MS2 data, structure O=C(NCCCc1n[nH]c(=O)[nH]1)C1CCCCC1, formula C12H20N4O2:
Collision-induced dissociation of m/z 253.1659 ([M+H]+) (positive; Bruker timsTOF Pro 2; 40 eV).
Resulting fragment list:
strong (>30%): 126.0670 [C5H8N3O+] 83.0859 [C6H11+]
medium (5-30%): 98.0359 [C3H4N3O+]
weak (<5%): 109.0394 [C5H5N2O+]
CCS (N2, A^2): 164.5
